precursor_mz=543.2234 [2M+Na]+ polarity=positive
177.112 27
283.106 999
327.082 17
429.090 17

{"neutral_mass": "260.1161", "formula": "C14H16N2O3", "fragments": "283.106 C14H16N2NaO3+", "instrument": "Bruker timsTOF Pro 2", "collision_energy": "20 eV", "ccs": "222.2"}
